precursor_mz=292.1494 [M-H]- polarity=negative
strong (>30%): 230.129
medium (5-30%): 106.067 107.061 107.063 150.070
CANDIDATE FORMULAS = C15H23N3OS (+1.7 ppm), C12H21F2N3O3 (+5.4 ppm), C12H27N3OS2 (-9.8 ppm); 18 CHNOPSFCl formulas within 10 ppm
FORMULA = C15H23N3OS
FRAGMENTS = 230.129 C13H16N3O-, 107.061 C6H7N2-, 106.067 C7H8N-
SMILES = CCSC1CCCCN(C(=O)c2cc(C3CC3)[nH]n2)C1
INSTRUMENT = Bruker timsTOF Pro 2
COLLISION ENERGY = 40 eV
CCS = 172.3
